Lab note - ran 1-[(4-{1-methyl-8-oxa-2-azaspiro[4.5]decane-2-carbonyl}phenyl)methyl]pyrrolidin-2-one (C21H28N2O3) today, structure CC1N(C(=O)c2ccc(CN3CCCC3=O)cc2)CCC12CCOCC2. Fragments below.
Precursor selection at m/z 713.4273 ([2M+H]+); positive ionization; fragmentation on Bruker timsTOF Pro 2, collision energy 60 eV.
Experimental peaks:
mass/charge:
98.0601 202.0871 272.1650 357.2177
I:
2 14 8 100
label:
[C5H8NO+] [C12H12NO2+] [C17H22NO2+] [C21H29N2O3+]
